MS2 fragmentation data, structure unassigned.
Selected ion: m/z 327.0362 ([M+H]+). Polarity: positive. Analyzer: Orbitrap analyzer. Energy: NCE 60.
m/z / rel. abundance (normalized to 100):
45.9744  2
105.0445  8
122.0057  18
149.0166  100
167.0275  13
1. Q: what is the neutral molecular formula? C15H10N4OS2
2. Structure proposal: O=c1nc(SCc2cccc3nsnc23)[nH]c2ccccc12
